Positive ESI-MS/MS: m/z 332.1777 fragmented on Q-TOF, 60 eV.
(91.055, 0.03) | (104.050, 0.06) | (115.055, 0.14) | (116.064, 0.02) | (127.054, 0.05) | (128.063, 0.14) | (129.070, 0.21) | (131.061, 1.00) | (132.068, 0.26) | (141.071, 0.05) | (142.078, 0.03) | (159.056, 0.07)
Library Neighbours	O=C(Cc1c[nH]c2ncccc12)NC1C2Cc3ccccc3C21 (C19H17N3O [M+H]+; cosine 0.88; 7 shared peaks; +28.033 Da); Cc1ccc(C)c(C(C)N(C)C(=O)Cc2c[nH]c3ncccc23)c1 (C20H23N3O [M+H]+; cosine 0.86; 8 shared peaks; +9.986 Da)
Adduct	[M+H]+
Candidate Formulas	C20H26ClNO (+0.4 ppm), C18H22FN3O2 (+2.5 ppm), C10H21N9O4 (-3.7 ppm), C13H23ClFN7 (+5.1 ppm), C21H21N3O (+5.9 ppm); 38 CHNOPSFCl formulas within 10 ppm
Formula	C21H21N3O
Fragments	132.068 C8H8N2+, 131.061 C8H7N2+, 129.070 C10H9+
Smiles	O=C(Cc1c[nH]c2ncccc12)NCC1CC12CCc1ccccc12
Name	N-({2',3'-dihydrospiro[cyclopropane-1,1'-inden]-3-yl}methyl)-2-{1H-pyrrolo[2,3-b]pyridin-3-yl}acetamide
